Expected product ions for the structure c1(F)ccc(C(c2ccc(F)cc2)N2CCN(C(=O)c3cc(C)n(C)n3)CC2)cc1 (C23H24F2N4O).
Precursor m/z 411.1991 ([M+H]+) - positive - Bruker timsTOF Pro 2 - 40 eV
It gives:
<pre>
* 183.061, 11.9
* 201.051, 2.9
* 203.067, 100.0
</pre>
CCS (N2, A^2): 205.4
